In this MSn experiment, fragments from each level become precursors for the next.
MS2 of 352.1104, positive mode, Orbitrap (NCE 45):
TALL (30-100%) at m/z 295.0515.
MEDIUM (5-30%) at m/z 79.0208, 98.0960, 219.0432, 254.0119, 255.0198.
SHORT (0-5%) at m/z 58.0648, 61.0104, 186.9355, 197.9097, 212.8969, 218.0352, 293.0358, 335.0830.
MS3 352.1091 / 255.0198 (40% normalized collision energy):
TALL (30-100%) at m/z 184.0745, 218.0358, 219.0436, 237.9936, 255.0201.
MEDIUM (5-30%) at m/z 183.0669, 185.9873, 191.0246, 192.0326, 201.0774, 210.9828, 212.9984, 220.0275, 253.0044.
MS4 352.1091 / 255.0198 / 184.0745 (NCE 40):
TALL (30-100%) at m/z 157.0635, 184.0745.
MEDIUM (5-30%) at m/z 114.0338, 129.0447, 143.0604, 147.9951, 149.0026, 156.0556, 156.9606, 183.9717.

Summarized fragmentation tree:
C16H20Cl2N5+, minus C6H11N gives C10H9Cl2N4+, minus Cl2H gives C10H8N4+
Adduct: [M+H]+
Formula: C16H19Cl2N5
Class: Pyrimidines and pyrimidine derivatives
Smiles: CC1CN(c2ncc(-c3cccc(Cl)c3Cl)c(N)n2)CC(C)N1
